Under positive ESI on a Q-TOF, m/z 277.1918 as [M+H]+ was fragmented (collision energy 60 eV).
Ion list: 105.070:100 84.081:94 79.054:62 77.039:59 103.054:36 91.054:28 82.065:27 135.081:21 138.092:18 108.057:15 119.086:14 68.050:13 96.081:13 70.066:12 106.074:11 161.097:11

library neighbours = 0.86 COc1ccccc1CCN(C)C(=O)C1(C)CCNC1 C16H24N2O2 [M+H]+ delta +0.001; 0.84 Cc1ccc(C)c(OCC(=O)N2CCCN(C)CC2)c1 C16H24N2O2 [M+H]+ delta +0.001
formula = C16H24N2O2
precursor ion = C16H25N2O2+
fragments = 105.070 C8H9+; 84.081 C5H10N+; 79.054 C6H7+
rdbe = 6
smiles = Cc1ccc(OC2CCN(C(=O)CCN)CC2)cc1C
